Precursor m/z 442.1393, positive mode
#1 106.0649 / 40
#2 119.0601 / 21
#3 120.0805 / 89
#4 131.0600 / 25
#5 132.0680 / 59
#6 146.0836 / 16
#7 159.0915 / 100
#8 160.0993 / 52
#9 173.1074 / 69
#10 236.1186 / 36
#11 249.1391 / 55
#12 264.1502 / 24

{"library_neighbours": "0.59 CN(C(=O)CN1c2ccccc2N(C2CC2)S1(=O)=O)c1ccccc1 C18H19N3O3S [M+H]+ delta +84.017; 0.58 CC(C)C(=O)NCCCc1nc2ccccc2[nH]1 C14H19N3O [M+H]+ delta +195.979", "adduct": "[M+H]+", "candidate_formulas": "C23H21F2N3O2S (-0.5 ppm), C12H26F3N5O5S2 (-1.6 ppm), C14H24FN5O8S (-2.1 ppm), C13H27F3N3O6PS (+2.3 ppm), C14H29F2NO8S2 (+4.0 ppm); 122 CHNOPSFCl formulas within 5 ppm", "formula": "C23H21F2N3O2S", "rdbe": "14", "name": "N-{2-[2-(1-ETHYL-1H-1,3-BENZODIAZOL-2-YL)ETHYL]PHENYL}-2,5-DIFLUOROBENZENE-1-SULFONAMIDE", "smiles": "CCn1c(CCc2ccccc2NS(=O)(=O)c2cc(F)ccc2F)nc2ccccc21", "instrument": "Orbitrap ID-X", "collision_energy": "NCE 60"}
